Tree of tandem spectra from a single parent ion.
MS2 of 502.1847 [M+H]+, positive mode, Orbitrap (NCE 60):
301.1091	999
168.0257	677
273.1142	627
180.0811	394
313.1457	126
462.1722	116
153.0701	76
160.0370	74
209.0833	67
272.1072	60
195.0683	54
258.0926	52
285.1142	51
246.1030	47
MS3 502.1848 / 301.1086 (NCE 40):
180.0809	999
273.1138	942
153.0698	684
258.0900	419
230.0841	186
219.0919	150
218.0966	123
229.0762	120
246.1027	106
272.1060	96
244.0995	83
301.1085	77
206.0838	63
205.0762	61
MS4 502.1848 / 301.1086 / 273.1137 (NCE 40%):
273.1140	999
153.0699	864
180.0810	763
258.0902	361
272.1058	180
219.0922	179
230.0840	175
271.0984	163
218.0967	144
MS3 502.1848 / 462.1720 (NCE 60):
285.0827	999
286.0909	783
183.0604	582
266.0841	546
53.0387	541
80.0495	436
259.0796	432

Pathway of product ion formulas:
C28H23F3N5O+, minus C10H10F3N gives C18H13N4O+, minus CO gives C17H13N4+
C28H23F3N5O+, minus F2H2 gives C28H21FN5O+
Based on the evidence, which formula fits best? C28H22F3N5O
Canonical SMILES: Cc1ccc(C(=O)Nc2cccc(C(F)(F)F)c2)cc1-c1ccc2c(-c3cnn(C4CC4)c3)n[nH]c2c1
Name: FGFR1/DDR2 inhibitor 1
